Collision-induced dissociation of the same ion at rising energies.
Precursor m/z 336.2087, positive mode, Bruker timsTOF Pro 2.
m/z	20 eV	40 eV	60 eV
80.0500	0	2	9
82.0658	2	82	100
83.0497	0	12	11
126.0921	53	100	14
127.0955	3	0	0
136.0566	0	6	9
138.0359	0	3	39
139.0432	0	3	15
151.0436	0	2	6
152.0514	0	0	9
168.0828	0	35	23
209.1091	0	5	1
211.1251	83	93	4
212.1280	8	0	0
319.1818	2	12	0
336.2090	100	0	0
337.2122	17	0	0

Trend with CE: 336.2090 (C18H27FN3O2+) dominant early, 82.0658 (C5H8N+) dominant late.
Which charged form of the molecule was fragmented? [M+H]+
Main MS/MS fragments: 319.1818 C18H24FN2O2+; 211.1251 C11H16FN2O+; 168.0828 C9H11FNO+; 139.0432 C7H6FNO+; 138.0359 C7H5FNO+; 126.0921 C7H12NO+; 83.0497 C5H7O+; 82.0658 C5H8N+
Determine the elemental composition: C18H26FN3O2
Structure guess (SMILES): COc1cc(F)ccc1N1CCN(C(=O)CC2CCNCC2)CC1
